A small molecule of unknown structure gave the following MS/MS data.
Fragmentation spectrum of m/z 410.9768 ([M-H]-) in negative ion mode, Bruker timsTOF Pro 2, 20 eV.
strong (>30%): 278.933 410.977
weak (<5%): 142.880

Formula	C14H13BrN4O4S
Smiles	COc1cc(Br)c(S(=O)(=O)Nc2ccc3[nH]nnc3c2)cc1OC
